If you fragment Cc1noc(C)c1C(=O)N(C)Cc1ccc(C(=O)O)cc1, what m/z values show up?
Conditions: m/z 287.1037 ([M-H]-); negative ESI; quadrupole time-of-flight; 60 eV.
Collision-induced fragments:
strong, above 30% of base peak: 96.045 [C5H6NO-] | medium, 5-30%: 94.029 [C5H4NO-] 170.025
